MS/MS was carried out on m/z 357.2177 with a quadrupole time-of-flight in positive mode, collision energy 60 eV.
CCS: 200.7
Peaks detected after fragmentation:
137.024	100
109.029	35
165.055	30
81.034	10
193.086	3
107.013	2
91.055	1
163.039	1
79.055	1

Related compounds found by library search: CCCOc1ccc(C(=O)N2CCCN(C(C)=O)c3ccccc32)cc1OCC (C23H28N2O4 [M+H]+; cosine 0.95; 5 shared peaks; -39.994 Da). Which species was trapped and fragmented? [M+H]+. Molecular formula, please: C21H28N2O3. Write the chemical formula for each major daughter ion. 165.055 C9H9O3+. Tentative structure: CCOc1ccc(C(=O)Nc2cc(CN(C)C)ccc2C)cc1OCC.
